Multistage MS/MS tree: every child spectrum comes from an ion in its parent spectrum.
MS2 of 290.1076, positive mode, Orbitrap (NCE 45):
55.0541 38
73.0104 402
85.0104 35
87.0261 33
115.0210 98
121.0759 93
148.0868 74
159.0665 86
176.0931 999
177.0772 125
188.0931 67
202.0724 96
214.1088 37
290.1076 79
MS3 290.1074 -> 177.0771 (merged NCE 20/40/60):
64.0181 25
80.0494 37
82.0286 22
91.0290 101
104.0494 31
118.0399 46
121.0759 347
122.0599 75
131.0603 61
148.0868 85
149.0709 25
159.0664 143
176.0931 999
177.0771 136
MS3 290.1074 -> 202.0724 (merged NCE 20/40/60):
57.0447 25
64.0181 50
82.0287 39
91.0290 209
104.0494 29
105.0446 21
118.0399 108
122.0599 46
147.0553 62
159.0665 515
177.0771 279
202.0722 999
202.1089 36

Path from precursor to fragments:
C13H16N5OS+ -(C4H8S)-> C9H8N5O+
{"adduct": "[M+H]+", "formula": "C13H15N5OS", "smiles": "Cc1nc(-c2ccnc(NC(=O)CC3CSC3)c2)n[nH]1"}
